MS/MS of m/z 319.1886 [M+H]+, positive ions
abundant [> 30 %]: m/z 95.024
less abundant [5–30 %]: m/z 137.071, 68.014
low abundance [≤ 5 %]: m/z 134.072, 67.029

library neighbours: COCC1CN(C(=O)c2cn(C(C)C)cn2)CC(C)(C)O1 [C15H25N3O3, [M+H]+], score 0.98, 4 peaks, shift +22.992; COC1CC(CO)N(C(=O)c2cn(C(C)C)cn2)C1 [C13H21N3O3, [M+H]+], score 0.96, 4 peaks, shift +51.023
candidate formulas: C15H22N6O2 (+2.8 ppm), C14H27ClN4O2 (-2.9 ppm), C12H23F5N4 (-9.3 ppm); 26 CHNOPSFCl formulas within 10 ppm
formula: C15H22N6O2
fragments: 137.071 C7H9N2O+, 95.024 C4H3N2O+
rdbe: 8
smiles: COC1CC(c2nc(C)n[nH]2)N(C(=O)c2cn(C(C)C)cn2)C1
instrument: Bruker timsTOF Pro 2
collision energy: 60 eV
ccs: 177.9
